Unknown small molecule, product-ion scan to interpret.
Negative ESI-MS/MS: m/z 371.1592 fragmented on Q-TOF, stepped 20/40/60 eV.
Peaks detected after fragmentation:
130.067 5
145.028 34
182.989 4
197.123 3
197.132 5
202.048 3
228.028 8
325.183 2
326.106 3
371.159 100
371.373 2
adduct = [M-H]-
formula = C18H23F3N2O3
rdbe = 7
groups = amide; benzene ring; trifluoromethyl
smiles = CC(C)C1CC(NC(=O)CNC(=O)c2ccc(C(F)(F)F)cc2)CCO1
